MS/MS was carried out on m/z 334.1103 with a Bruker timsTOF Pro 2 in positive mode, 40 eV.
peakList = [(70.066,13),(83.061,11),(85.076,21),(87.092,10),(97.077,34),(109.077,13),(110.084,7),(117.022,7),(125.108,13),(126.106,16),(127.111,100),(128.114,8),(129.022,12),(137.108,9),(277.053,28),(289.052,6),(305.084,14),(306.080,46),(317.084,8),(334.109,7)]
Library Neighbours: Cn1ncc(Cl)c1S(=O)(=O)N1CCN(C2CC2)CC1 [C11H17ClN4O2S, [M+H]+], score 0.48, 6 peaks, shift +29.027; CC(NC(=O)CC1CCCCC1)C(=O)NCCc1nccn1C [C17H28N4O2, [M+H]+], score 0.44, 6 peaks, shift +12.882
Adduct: [M+H]+
Candidate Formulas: C9H23N3O6S2 (+0.6 ppm), C12H20ClN5O2S (+1.2 ppm), C10H16FN7O3S (+3.3 ppm), C10H16F5N5S (-4.9 ppm), C18H17F2NOS (+9.4 ppm); 68 CHNOPSFCl formulas within 10 ppm
Formula: C12H20ClN5O2S
Fragments: 306.080 C10H17ClN5O2S+; 277.053 C9H14ClN4O2S+; 97.077 C5H9N2+
Neutral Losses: C2H4 (ethylene) to 306.080
Smiles: C1CN(C2CCNC2)CCN1S(=O)(=O)c1c(Cl)cnn1C
